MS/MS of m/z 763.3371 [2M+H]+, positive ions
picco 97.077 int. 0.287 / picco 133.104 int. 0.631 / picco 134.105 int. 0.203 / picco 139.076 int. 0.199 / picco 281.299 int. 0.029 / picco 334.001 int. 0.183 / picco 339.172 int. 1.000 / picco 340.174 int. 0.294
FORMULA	C19H22F3N3O2
PRECURSOR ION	C38H45F6N6O4+
SMILES	Cc1cc(C)c(CC(C(=O)Nc2cc(C(N)=O)n(C)c2)C(F)(F)F)c(C)c1
INSTRUMENT	Bruker timsTOF Pro 2
COLLISION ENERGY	60 eV
CCS	252.5
